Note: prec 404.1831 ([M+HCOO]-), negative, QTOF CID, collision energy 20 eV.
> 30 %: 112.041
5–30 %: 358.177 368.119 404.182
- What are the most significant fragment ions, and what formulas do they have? 358.177 C19H24N3O4-, 112.041 C5H6NO2-
- Which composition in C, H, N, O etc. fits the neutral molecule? C19H25N3O4
- Compound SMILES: CNC(=O)C1CC(=O)N(C2CN(C(=O)COc3ccc(C)cc3C)C2)C1
